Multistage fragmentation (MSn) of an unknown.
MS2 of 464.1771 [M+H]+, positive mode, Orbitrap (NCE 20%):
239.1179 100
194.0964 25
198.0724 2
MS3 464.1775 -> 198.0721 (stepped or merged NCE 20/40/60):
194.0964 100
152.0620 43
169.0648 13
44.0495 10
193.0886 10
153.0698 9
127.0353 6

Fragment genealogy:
C26H24F2N3O3+ -(C16H14N2O2)-> C10H10F2NO+
Question: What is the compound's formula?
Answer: C26H23F2N3O3
Question: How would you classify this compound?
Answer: Organic acids and derivatives > Carboxylic acids and derivatives > Amino acids, peptides, and analogues
Question: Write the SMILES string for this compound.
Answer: CC(NC(=O)Cc1cc(F)cc(F)c1)C(=O)NC1C(=O)N(C)c2ccccc2-c2ccccc21
